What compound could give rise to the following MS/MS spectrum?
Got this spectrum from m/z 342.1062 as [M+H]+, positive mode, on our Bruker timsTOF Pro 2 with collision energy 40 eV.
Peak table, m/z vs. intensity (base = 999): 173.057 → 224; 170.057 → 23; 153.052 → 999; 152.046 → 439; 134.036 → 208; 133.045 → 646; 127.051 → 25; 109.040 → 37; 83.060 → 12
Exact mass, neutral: 341.0987. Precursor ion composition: C15H15F3N3O3+. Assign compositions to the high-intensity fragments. 173.057 C9H8F3+, 153.052 C9H7F2+, 133.045 C9H6F+, 109.040 C5H5N2O+. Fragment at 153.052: C9H7F2+. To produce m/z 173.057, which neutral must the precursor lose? C6H7N3O3. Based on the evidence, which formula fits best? C15H14F3N3O3. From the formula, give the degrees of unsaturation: 9. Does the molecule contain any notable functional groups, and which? carboxylic acid; amide; benzene ring; pyrazole; trifluoromethyl. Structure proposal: CC(NC(=O)c1c(C(=O)O)cnn1C)c1ccccc1C(F)(F)F.
